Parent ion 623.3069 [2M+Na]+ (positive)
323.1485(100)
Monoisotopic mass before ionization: 300.1586
What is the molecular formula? C16H20N4O2
State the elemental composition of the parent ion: C32H40N8NaO4+
Which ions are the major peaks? 323.1485 C16H20N4NaO2+
MS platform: Bruker timsTOF Pro 2
Energy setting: stepped 20/40/60 eV
Collision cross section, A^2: 255.9
